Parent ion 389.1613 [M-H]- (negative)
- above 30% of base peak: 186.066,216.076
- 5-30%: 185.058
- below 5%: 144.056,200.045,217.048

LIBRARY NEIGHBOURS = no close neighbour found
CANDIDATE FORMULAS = C18H26F3N2O2P (+0.5 ppm), C18H27FO8 (-1.1 ppm), C14H23F5N4O3 (-1.2 ppm), C22H22N4O3 (-1.6 ppm), C15H22N10OS (-3.3 ppm); 55 CHNOPSFCl formulas within 5 ppm
FORMULA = C22H22N4O3
FRAGMENTS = 216.076 C11H10N3O2-, 186.066 C10H8N3O-, 185.058 C10H7N3O-
GROUPS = amide; methoxy; benzene ring; pyridine; pyrimidine
SMILES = c1cc(-c2nc(COC)cc(=O)n2CC(=O)Nc2ccc3c(c2)CCC3)ccn1
INSTRUMENT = Orbitrap ID-X
COLLISION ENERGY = 60% (normalized)
